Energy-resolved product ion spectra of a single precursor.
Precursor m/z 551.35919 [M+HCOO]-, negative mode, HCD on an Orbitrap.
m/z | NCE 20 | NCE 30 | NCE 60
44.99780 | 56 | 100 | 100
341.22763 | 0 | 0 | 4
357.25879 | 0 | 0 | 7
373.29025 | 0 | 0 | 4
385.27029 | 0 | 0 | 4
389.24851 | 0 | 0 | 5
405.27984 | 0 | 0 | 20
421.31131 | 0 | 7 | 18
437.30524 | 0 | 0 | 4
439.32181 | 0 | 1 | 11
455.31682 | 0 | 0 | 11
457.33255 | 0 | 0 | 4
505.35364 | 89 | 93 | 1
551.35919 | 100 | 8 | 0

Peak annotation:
505.35364 C30H49O6-; 455.31682 C29H43O4-; 439.32181 C29H43O3-; 421.31131 C29H41O2-; 405.27984 C28H37O2-
Identify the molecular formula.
C30H50O6
In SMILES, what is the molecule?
CC1(C)CC2C3=CCC4C5(C)CCC(O)C(C)(CO)C5CCC4(C)C3(C)CC(O)C2(CO)C(O)C1O
Organisms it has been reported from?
Gymnema sylvestre, Camellia sasanqua, Camellia oleifera and others
